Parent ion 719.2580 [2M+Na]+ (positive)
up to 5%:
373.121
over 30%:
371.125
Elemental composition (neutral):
C17H21ClN4O2
Which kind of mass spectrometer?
Bruker timsTOF Pro 2
Which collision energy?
20/40/60 eV combined
CCS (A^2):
255.8
